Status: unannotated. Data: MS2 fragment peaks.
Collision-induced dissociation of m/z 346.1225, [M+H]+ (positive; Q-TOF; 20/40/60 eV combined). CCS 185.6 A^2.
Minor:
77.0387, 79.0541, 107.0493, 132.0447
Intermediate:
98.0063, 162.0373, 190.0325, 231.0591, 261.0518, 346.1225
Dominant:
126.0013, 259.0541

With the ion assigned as [M+H]+, the free molecule has mass 346.1225 - 1.0073 = 345.1152.
Elemental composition C17H19N3O3S (+1.5 ppm, RDBE 10), picked from 73 formulas within 10 ppm.
So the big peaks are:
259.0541 C13H11N2O2S+, loss of morpholine (C4H9NO)
231.0591 C12H11N2OS+, loss of C5H9NO2
132.0447 C8H6NO+, loss of C9H14N2O2S
126.0013 C5H4NOS+, loss of C12H16N2O2
98.0063 C4H4NS+, loss of C13H16N2O3
Annotation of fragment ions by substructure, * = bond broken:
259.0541 *C(=O)c1cc(NC(=O)c2cnc(C)s2)ccc1C
231.0591 *c1cc(NC(=O)c2cnc(C)s2)ccc1C
126.0013 *C(=O)c1cnc(C)s1
98.0063 *c1cnc(C)s1
Hit: 2-methyl-N-[4-methyl-3-(morpholine-4-carbonyl)phenyl]-1,3-thiazole-5-carboxamide, C17H19N3O3S, Cc1ncc(C(=O)Nc2ccc(C)c(C(=O)N3CCOCC3)c2)s1
